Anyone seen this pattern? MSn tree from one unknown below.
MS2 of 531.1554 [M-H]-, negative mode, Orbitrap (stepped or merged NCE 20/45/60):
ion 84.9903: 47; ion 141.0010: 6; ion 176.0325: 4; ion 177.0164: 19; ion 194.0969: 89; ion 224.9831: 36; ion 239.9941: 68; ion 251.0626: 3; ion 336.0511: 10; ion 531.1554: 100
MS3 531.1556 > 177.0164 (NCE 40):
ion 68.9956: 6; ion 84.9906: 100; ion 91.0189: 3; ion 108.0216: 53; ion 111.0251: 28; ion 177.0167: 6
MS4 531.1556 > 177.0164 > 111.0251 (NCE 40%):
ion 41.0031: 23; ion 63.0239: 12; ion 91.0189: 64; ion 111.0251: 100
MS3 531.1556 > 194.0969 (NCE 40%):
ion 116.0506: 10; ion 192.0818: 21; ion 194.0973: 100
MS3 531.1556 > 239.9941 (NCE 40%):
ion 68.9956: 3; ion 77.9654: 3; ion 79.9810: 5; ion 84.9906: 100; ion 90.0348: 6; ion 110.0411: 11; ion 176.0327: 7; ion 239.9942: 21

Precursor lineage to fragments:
C27H26F3N2O4S- -(C13H14F3NO4S)-> C14H12N-
C27H26F3N2O4S- -(C17H22FNO2)-> C10H4F2NO2S-
{"formula": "C27H27F3N2O4S", "name": "SMAP-2", "smiles": "O=S(=O)(NC1CCCC(N2c3ccccc3CCc3ccccc32)C1O)c1ccc(OC(F)(F)F)cc1"}
